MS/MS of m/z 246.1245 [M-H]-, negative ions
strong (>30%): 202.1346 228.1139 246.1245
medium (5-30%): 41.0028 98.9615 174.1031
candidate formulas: C13H17N3O2 (-1.2 ppm), C8H18ClN7 (+2.2 ppm), C8H17F4N3O (+4.1 ppm)
formula: C13H17N3O2
fragments: 228.1139 C13H14N3O-, 202.1346 C12H16N3-, 174.1031 C10H12N3-, 41.0028 C2HO-
groups: carboxylic acid, pyridine, pyrazole
smiles: Cc1nc2c(c(C)nn2C)c(C)c1CCC(=O)O
instrument: Orbitrap ID-X
collision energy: stepped or merged NCE 20/30/60
